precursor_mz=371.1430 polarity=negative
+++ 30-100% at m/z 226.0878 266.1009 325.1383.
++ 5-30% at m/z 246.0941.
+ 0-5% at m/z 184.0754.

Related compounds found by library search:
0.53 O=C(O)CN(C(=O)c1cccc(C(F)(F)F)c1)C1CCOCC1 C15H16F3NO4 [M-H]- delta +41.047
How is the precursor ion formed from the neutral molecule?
[M+HCOO]-
Which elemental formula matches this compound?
C16H20F2N2O3
Q: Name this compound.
2-{1-[3-(2,3-difluorophenyl)propanoyl]-3-hydroxypiperidin-3-yl}acetamide
Give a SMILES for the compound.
NC(=O)CC1(O)CCCN(C(=O)CCc2cccc(F)c2F)C1
MS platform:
Bruker timsTOF Pro 2
Energy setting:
20 eV
CCS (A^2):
181.2
